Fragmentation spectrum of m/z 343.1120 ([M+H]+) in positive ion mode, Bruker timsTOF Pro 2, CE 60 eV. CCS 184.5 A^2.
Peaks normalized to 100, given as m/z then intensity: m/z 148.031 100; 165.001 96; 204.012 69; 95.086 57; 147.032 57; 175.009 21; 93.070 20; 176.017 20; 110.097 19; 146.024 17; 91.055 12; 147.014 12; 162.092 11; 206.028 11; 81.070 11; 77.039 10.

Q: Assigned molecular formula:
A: C18H18N2O3S
Q: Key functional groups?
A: amide; benzene ring; pyrrolidine; thiazole
Q: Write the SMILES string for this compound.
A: O=C(c1cnc(-c2ccc3c(c2)OCO3)s1)N1CC2CCCC2C1
